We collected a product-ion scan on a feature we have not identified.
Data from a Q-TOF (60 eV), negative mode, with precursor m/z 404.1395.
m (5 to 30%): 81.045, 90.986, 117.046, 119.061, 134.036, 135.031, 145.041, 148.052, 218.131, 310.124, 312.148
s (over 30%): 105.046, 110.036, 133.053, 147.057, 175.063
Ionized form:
[M-H]-
Determine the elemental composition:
C18H23N5O4S
Which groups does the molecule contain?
amide; pyrazole
Tentative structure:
S1(=O)(=O)CCN(C(=O)c2cnn(-c3ccc(=O)[nH]n3)c2C)CC12CCCCC2
